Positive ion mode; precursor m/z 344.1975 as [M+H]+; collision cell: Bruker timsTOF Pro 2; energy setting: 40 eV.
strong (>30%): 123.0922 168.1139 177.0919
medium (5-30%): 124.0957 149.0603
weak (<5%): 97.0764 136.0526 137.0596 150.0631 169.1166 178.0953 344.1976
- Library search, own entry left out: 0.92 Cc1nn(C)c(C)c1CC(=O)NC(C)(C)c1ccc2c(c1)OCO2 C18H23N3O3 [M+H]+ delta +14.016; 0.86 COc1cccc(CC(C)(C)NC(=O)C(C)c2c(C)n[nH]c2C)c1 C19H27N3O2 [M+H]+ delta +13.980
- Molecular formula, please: C19H25N3O3
- Index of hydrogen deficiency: 9
- Canonical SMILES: Cc1n[nH]c(C)c1C(C)C(=O)NC(C)(C)c1ccc2c(c1)OCCO2
